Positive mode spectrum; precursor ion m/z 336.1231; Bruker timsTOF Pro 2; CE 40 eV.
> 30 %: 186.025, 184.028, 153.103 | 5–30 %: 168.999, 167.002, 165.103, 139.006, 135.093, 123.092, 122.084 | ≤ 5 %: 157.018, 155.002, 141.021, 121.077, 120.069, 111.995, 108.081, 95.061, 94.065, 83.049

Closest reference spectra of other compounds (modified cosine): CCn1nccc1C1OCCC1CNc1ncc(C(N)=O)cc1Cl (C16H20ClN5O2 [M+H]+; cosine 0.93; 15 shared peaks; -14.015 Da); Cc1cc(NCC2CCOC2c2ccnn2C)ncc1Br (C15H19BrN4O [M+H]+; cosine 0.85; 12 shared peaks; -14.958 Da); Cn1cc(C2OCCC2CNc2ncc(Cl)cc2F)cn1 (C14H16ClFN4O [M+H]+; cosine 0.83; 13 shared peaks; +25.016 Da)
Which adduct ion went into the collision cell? [M+H]+
Neutral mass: 335.1149
Best-fit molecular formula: C15H18ClN5O2
Annotation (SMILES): Cn1nccc1C1OCCC1CNc1ncc(C(N)=O)cc1Cl
Common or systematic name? 5-chloro-6-({[(2R,3S)-2-(1-methyl-1H-pyrazol-5-yl)oxolan-3-yl]methyl}amino)pyridine-3-carboxamide
